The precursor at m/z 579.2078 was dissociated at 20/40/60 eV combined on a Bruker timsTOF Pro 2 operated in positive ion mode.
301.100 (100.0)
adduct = [2M+Na]+
formula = C14H18N2O2S
groups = sulfonamide; benzene ring; pyridine
smiles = CCCS(=O)(=O)N(C)Cc1cccc2cccnc12
